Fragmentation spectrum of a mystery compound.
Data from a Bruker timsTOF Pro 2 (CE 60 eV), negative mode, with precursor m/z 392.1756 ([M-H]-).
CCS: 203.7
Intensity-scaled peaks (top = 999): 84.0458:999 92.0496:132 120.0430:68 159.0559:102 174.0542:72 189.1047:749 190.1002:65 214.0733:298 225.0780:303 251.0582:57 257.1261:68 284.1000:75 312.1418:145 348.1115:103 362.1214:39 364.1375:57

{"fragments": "348.1115 C17H19ClN3O3-, 225.0780 C11H14ClN2O-, 159.0559 C9H7N2O-, 92.0496 C6H6N-, 84.0458 C4H6NO-", "formula": "C20H28ClN3O3", "groups": "amide; lactam; benzene ring; aryl chloride", "smiles": "CCN(CC)C(=O)c1ccc(NC(=O)C(C(C)C)N2CCCC2=O)cc1Cl"}
